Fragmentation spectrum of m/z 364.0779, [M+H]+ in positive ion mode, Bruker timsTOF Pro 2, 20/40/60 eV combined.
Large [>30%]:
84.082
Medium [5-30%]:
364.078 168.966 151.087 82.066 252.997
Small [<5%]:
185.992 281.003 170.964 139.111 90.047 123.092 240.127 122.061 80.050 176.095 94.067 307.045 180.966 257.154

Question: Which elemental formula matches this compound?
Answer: C15H18BrN5O
Question: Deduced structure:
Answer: O=C(NCc1ccccc1Br)c1cn(C2CCNCC2)nn1
Question: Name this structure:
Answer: N-[(2-bromophenyl)methyl]-1-(piperidin-4-yl)-1H-1,2,3-triazole-4-carboxamide
